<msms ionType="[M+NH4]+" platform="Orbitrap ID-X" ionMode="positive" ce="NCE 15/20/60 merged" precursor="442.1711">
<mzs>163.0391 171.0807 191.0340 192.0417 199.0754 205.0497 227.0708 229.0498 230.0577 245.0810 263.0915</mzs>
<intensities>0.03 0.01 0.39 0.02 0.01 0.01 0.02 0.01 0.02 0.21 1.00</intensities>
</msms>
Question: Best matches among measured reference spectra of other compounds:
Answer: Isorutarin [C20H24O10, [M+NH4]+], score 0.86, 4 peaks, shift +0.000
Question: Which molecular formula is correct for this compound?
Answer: C20H24O10
Question: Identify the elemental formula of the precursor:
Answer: C20H28NO10+
Question: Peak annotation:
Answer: 263.0915 C14H15O5+; 245.0810 C14H13O4+; 191.0340 C10H7O4+
Question: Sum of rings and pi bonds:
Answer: 9
Question: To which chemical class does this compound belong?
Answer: Phenylpropanoids and polyketides > Coumarins and derivatives > Coumarin glycosides
Question: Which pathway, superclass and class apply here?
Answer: Shikimates and Phenylpropanoids; Coumarins
Question: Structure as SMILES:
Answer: CC(C)(O)C1Cc2cc3ccc(=O)oc3c(OC3OC(CO)C(O)C(O)C3O)c2O1
Question: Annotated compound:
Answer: Rutarin
Question: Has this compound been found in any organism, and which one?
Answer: Atalantia racemosa
